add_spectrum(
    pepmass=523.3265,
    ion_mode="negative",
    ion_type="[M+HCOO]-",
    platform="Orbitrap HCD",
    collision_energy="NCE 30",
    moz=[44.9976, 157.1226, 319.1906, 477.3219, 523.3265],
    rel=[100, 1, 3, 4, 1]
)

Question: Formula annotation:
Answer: C28H46O6
Question: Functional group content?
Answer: ketone, alcohol, steroid-type tetracycle
Question: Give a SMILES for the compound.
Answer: CC(C)C(C)CC(O)C(C)(O)C1CCC2(O)C3=CC(=O)C4CC(O)C(O)CC4(C)C3CCC12C
Question: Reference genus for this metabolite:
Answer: Polyporus
